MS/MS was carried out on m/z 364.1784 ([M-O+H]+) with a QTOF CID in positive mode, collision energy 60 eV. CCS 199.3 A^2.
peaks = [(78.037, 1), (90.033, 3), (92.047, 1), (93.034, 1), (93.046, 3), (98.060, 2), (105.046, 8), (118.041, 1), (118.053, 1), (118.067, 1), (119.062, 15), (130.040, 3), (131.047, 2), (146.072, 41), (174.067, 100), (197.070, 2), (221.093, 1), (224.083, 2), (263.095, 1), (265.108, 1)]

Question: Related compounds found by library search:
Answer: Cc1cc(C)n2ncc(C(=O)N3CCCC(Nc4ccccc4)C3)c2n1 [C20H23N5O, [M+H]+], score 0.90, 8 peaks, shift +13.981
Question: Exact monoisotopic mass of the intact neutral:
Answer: 379.1678
Question: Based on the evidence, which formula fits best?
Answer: C17H25N5O3S
Question: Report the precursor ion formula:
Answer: C17H26N5O2S+
Question: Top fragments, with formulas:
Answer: 174.067 C9H8N3O+; 146.072 C8H8N3+
Question: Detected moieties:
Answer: secondary amine; sulfonamide; benzene ring; piperidine
Question: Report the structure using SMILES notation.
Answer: CNCC1CCN(S(=O)(=O)c2ccc(OCc3ncnn3C)cc2)CC1
